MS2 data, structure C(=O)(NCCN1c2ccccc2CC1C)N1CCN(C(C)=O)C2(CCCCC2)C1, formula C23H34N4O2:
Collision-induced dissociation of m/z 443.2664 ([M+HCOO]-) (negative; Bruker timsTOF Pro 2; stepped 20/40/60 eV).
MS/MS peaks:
Tall (30-100%): 195.1506 [C11H19N2O-]; 397.2600 [C23H33N4O2-] | Medium (5-30%): 395.2435; 397.2549 | Short (0-5%): 133.0146
Ion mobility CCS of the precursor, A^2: 209.8
